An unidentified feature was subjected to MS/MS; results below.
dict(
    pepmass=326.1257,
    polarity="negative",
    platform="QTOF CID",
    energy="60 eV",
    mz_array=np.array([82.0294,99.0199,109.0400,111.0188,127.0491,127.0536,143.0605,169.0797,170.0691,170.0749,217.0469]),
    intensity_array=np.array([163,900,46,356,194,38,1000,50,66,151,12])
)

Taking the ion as [M-H]-, the neutral mass is 326.1257 + 1.0073 = 327.1330 Da.
Considering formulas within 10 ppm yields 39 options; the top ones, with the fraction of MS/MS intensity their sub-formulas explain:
C16H17N5O3 -0.5 ppm, 98%
C11H18ClN9O +2.1 ppm, 100%
C10H18N9O2P +2.7 ppm, 100%
C13H18FN5O4 -4.0 ppm, 100%
Equal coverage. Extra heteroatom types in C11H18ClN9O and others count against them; C16H17N5O3 stands (-0.5 ppm, RDBE 11).
Formulas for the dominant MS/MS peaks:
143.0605 C9H7N2-, loss of C7H9N3O3
111.0188 C4H3N2O2-, loss of C12H13N3O
109.0400 C5H5N2O-, loss of C11H11N3O2
99.0199 C3H3N2O2-, loss of C13H13N3O
82.0294 C4H4NO-, loss of C12H12N4O2
Observed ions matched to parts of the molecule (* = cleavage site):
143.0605 *c1ccc(-c2ccn[nH]2)cc1
111.0188 *CC1NC(=O)NC1=O
99.0199 *C1NC(=O)NC1=O
82.0294 *CCC(=O)NC*
Formula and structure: C16H17N5O3; O=C(CCC1NC(=O)NC1=O)NCc1ccc(-c2ccn[nH]2)cc1
